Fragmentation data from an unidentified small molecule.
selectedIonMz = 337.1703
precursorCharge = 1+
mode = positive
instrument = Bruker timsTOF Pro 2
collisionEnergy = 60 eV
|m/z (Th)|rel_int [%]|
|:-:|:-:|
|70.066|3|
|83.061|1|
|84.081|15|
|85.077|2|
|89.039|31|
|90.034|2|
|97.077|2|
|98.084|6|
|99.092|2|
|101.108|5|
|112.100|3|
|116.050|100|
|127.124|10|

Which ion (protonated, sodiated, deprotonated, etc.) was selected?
[M+H]+
Molecular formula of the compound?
C16H24N4O2S
What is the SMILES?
O=S(=O)(Cc1cccc(C#N)c1)NCC(C)N1CCN(C)CC1
